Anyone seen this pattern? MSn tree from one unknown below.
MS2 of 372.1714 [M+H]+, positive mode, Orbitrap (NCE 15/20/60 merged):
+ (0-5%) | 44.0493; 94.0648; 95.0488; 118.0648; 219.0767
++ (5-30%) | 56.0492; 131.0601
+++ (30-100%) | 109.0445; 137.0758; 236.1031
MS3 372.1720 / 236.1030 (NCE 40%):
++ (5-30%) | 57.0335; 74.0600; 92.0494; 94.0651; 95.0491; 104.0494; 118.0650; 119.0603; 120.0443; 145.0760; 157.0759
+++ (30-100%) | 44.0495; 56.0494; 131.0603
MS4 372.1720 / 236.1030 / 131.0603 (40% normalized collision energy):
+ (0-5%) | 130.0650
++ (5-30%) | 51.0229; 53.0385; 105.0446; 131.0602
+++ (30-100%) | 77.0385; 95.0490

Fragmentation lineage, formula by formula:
C20H23FN3O3+, minus C9H9F gives C11H14N3O3+, minus C3H7NO3 gives C8H7N2+
1. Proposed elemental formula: C20H22FN3O3
2. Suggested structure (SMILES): c1c(F)cccc1C(C)(C)NCC(O)Cn1c(-c2ccccc2)noc1=O
